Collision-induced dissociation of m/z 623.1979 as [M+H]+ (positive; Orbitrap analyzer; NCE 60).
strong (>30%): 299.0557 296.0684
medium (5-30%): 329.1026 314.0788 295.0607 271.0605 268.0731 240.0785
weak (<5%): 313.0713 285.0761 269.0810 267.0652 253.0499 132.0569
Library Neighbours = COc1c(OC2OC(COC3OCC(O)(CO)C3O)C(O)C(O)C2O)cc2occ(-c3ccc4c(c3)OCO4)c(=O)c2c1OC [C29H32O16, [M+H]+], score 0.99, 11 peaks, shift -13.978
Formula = C29H34O15
Smiles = COc1ccc(-c2coc3c(OC)c(OC)cc(OC4OC(CO)C(O)C(O)C4OC4OCC(O)C(O)C4O)c3c2=O)cc1
